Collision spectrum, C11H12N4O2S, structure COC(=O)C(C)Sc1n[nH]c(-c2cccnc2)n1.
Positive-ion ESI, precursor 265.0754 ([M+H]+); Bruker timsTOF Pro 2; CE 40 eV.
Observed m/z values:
[205.0548 : 0.21 / 178.0313 : 0.69 / 150.0251 : 0.42 / 149.0174 : 0.17 / 144.0687 : 0.03 / 123.0143 : 0.36 / 119.0603 : 0.04 / 118.0530 : 0.14 / 105.0454 : 1.00 / 104.0374 : 0.09 / 92.0499 : 0.04 / 91.0425 : 0.03 / 79.0423 : 0.28]
